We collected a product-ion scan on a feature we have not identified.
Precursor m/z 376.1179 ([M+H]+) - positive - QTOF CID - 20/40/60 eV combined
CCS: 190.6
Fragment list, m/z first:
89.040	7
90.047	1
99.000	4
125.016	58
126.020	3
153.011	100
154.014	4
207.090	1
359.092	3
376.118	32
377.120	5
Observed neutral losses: H3N (ammonia) to 359.092
Top-ranked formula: C17H18ClN5O3
What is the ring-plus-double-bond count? 11
Functional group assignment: amide; benzene ring; pyrrolidine; pyrazole; aryl chloride
Top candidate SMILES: N1(C(=O)c2cc(Cl)ccc2C)CCC(NC(=O)c2cc(C(N)=O)[nH]n2)C1
